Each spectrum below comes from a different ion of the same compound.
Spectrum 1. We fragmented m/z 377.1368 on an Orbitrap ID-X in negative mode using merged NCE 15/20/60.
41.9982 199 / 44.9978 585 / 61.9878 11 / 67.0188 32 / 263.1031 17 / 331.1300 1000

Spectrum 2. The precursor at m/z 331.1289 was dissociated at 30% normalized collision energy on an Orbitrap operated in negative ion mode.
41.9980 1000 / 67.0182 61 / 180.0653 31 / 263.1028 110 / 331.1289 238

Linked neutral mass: 332.1386 from 377.1368 as [M+HCOO]-, 332.1362 from 331.1289 as [M-H]-
Formula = C17H20N2O5
Fragments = from the [M+HCOO]- precursor, 331.1300 C17H19N2O5-; 67.0188 C4H3O-; 41.9982 CNO-
Name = N-{3-[(3,5-dimethoxybenzoyl)amino]propyl}-2-furamide
Smiles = COc1cc(OC)cc(C(=O)NCCCNC(=O)c2ccco2)c1
